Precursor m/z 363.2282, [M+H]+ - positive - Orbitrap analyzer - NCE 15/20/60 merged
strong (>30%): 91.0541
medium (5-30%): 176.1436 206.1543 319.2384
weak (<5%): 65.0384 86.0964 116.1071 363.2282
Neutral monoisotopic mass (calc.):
362.2206
Assigned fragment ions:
206.1543 C13H20NO+, 176.1436 C12H18N+, 91.0541 C7H7+
Which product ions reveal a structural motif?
91.0541 = benzyl/tropylium; 86.0964 = leucine/isoleucine immonium
Which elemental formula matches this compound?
C20H30N2O4
RDBE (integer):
7
Tentative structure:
CCC(C)C(NC(=O)OCc1ccccc1)C(=O)NC(C=O)CC(C)C
Molecule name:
Z-Ile-Leu-aldehyde
